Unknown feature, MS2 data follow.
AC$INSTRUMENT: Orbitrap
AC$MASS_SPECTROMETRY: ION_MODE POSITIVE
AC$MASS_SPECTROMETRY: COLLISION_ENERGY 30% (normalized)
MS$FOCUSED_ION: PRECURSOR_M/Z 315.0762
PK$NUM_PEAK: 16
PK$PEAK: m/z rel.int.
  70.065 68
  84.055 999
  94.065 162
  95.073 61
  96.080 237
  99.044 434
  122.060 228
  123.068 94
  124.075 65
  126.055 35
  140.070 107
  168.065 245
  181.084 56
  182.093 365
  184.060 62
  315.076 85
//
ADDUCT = [M]+
FRAGMENTS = 182.093 C8H12N3O2+; 168.065 C8H10NO3+; 140.070 C7H10NO2+; 124.075 C7H10NO+; 123.068 C7H9NO+; 122.060 C7H8NO+; 99.044 C5H7O2+; 84.055 C3H6N3+
FORMULA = C11H15N4O5S+
SMILES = O=S1(=O)C2CC(=O)N2C(C(=O)O)C1(C)Cn1cc[n+](C)n1
